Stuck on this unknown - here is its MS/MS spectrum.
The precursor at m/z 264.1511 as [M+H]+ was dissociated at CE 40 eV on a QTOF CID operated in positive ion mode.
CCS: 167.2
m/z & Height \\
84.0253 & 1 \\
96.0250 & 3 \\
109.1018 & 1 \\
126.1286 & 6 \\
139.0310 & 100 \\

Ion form [M+H]+; neutral M computed as 264.1511 - 1.0073 = 263.1438.
formula_candidates=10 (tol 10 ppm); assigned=C14H18FN3O; error=+1.6 ppm; rdbe=7
How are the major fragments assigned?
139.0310 C6H4FN2O+, loss of C8H15N
126.1286 C8H16N+, loss of C6H3FN2O
The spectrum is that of (3aR,7aS)-N-(5-fluoropyridin-3-yl)-octahydro-1H-isoindole-2-carboxamide, C14H18FN3O, SMILES O=C(Nc1cncc(F)c1)N1CC2CCCCC2C1.
